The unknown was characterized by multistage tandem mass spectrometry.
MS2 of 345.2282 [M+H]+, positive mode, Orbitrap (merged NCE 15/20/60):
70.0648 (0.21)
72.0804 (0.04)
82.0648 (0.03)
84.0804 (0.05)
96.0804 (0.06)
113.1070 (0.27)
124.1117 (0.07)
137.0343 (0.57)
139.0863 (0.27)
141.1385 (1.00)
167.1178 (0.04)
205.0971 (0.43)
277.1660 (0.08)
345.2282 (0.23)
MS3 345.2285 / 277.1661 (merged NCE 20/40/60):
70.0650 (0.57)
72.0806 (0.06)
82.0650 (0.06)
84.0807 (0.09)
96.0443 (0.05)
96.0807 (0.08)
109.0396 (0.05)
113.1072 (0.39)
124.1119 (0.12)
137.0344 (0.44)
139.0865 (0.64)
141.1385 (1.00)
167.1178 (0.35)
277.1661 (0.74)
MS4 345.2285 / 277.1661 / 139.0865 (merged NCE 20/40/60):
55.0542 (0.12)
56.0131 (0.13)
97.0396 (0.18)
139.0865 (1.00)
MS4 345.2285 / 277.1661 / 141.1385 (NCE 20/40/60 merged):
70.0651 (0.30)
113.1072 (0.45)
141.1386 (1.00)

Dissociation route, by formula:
C19H29N4O2+, minus C5H8 gives C14H21N4O2+, minus C7H10N2O gives C7H11N2O+
C19H29N4O2+, minus C5H8 gives C14H21N4O2+, minus C6H4N2O2 gives C8H17N2+
formula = C19H28N4O2
smiles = O=C(Nc1ccc(OC2CCCC2)nc1)N1CCC(N2CCCC2)C1
name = N-[6-(cyclopentyloxy)pyridin-3-yl]-[1,3'-bipyrrolidine]-1'-carboxamide
